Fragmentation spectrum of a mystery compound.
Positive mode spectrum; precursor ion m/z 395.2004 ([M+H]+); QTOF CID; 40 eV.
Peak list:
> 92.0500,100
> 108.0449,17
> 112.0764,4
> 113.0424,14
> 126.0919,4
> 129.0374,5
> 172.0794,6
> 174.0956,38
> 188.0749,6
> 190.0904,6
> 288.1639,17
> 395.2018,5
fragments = 172.0794 C8H14NOS+, 108.0449 C6H6NO+, 92.0500 C6H6N+
formula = C20H30N2O4S
groups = amide, alcohol, benzene ring, morpholine
smiles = CCC(C)(CO)C(=O)N1CCOC2(CCS(=O)(=Nc3ccccc3)CC2)C1
